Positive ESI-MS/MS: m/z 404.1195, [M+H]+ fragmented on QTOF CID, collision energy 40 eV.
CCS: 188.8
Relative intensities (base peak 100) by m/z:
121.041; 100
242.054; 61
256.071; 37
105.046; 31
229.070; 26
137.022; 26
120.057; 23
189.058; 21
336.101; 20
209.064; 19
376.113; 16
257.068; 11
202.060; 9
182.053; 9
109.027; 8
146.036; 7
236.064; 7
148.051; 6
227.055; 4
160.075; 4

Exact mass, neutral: 403.1117. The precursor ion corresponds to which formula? C16H13F3N9O+. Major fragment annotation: 256.071 C11H9F3N3O+; 242.054 C10H7F3N3O+; 236.064 C11H8F2N3O+; 229.070 C9H8F3N4+; 227.055 C9H6F3N4+; 148.051 C7H6N3O+; 146.036 C7H4N3O+; 109.027 C4H4F3+. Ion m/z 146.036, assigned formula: C7H4N3O+. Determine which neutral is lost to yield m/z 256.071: C5H4N6. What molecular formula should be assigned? C16H12F3N9O. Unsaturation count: 14. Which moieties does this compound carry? aniline nitrogen, pyridine, pyrrolidine, trifluoromethyl. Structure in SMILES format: FC(F)(F)C1(c2nc(-c3ccncc3)no2)CCN(c2nccn3nnnc23)C1.
